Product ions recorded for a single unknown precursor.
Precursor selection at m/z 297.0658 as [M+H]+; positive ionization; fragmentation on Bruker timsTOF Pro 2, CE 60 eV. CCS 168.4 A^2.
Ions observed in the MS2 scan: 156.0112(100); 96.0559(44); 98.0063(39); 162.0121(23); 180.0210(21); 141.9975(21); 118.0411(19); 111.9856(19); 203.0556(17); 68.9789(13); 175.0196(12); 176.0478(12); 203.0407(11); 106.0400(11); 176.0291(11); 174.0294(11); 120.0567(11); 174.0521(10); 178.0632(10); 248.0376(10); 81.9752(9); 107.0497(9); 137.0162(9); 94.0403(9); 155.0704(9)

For [M+H]+ the neutral molecule weighs 297.0658 - 1.0073 = 296.0585.
For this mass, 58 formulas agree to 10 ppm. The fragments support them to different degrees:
C9H6F2N8O2 +1.2 ppm, 89%
C11H12N4O4S +2.0 ppm, 95%
C7H11F2N6O3P -4.4 ppm, 91%
C9H9FN8OS -6.4 ppm, 94%
For C11H12N4O4S, m/z 141.9975 corresponds to C5H4NO2S+; C9H9FN8OS offers no such fragment.
The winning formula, C11H12N4O4S, shows a +2.0 ppm deviation and RDBE 8.
Consistent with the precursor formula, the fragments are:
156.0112 C6H6NO2S+, loss of C5H7N3O2
141.9975 C5H4NO2S+, loss of C6H9N3O2
111.9856 C4H2NOS+, loss of C7H11N3O3
98.0063 C4H4NS+, loss of C7H9N3O4
96.0559 C4H6N3+, loss of C7H7NO4S
Fragment-to-structure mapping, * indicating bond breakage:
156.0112 *C(=O)c1csc(COC)n1
141.9975 *OCc1nc(C(*)=O)cs1
98.0063 *Cc1nc(*)cs1
96.0559 *Cn1ccc(N*)n1
Spectrum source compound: COCc1nc(C(=O)Nc2ccn(CC(=O)O)n2)cs1, C11H12N4O4S.
